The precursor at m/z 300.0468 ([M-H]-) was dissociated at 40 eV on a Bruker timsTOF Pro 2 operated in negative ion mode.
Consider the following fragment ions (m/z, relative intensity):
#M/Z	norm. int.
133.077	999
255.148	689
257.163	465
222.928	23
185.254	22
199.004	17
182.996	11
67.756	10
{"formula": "C13H16ClNO3S", "groups": "carboxylic acid, amide, piperidine, thiophene, aryl chloride", "smiles": "O=C(O)CCC1CCCN(C(=O)c2ccsc2Cl)C1", "name": "3-[1-(2-chlorothiophene-3-carbonyl)piperidin-3-yl]propanoic acid"}
